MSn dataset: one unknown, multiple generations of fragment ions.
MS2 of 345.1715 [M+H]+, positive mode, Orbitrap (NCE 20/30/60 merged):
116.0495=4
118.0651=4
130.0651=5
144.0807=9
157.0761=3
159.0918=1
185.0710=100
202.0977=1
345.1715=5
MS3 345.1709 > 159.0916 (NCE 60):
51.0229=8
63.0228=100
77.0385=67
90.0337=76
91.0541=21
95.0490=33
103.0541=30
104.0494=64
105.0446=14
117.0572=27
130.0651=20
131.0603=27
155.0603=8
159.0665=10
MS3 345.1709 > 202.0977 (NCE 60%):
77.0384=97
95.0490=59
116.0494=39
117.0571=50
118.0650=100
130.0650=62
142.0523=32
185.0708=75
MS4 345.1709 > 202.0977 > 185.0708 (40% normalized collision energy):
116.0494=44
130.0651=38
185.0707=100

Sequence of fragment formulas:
C21H21N4O+ -(C11H10N2O)-> C10H11N2+
C21H21N4O+ -(C10H9N)-> C11H12N3O+ -(H3N)-> C11H9N2O+
FORMULA	C21H20N4O
SMILES	Cc1cnn(-c2ccccc2)c1C(=O)NCCc1c[nH]c2ccccc12
NAME	N-[2-(1H-indol-3-yl)ethyl]-4-methyl-1-phenyl-1H-pyrazole-5-carboxamide
